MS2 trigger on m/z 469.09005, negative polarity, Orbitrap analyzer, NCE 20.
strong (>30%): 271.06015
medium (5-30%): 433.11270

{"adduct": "[M+Cl]-", "candidate_formulas": "C16H27N4O4PS2 (-1.1 ppm), C21H22O10 (-1.5 ppm), C14H21F2N8O2PS (-1.7 ppm), C12H24FN4O10P (-1.7 ppm); 140 CHNOPSFCl formulas within 5 ppm", "formula": "C21H22O10", "precursor_ion": "C21H22ClO10-", "fragments": "433.11270 C21H21O10-; 271.06015 C15H11O5-", "class": "Phenylpropanoids and polyketides > Flavonoids > Flavonoid glycosides", "name": "Prunin", "smiles": "O=C1CC(c2ccc(O)cc2)Oc2cc(OC3OC(CO)C(O)C(O)C3O)cc(O)c21", "reported_from": "Prunus avium, Prunus davidiana and 16 more"}
